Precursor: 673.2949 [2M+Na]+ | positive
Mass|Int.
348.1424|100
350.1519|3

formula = C17H19N5O2
precursor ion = C34H38N10NaO4+
fragments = 348.1424 C17H19N5NaO2+
instrument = Bruker timsTOF Pro 2
collision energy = 20/40/60 eV combined
ccs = 262.8
